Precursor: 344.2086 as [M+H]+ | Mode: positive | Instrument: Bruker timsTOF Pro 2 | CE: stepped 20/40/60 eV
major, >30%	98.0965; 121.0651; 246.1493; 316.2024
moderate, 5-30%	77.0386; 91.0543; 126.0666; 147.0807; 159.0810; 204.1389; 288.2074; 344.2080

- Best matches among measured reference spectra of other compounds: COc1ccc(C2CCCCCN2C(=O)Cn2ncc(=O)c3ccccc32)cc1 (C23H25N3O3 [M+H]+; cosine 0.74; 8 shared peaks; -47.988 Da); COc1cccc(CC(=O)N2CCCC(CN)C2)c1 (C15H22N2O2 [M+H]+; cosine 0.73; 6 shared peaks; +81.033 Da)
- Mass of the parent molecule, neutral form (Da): 343.2008
- Formula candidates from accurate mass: C18H25N5O2 (+1.5 ppm), C14H30FNO7 (+2.0 ppm), C12H30ClN5O4 (+7.8 ppm), C15H29N5O2S (-8.4 ppm), C13H23F2N9 (-9.1 ppm); 29 CHNOPSFCl formulas within 10 ppm
- Proposed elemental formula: C18H25N5O2
- Fragment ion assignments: 246.1493 C15H20NO2+, 204.1389 C13H18NO+, 121.0651 C8H9O+, 98.0965 C6H12N+, 91.0543 C7H7+
- What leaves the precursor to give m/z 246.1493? C3H6N4
- Notable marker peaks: 91.0543 = benzyl/tropylium; 77.0386 = phenyl
- What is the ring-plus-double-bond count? 9
- Elucidated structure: CCc1nnnn1CC(=O)N1CCCCCC1c1ccc(OC)cc1
